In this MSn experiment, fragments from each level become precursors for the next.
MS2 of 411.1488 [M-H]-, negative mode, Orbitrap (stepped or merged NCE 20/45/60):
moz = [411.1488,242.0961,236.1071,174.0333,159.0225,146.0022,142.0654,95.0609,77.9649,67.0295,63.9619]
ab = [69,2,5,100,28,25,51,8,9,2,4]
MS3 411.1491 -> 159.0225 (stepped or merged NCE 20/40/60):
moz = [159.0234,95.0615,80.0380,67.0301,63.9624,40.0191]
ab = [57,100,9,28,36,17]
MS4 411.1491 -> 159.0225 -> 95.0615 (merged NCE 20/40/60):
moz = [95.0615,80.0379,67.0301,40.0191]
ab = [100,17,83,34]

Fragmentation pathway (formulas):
C21H23N4O3S- -(C16H16N2O)-> C5H7N2O2S- -(O2S)-> C5H7N2-
Formula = C21H24N4O3S
Smiles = N(C(=O)C1CCN(S(=O)(=O)c2cn(CC)cn2)CC1)c1cccc2ccccc12
Name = 1-[(1-ETHYL-1H-IMIDAZOL-4-YL)SULFONYL]-N-(NAPHTHALEN-1-YL)PIPERIDINE-4-CARBOXAMIDE
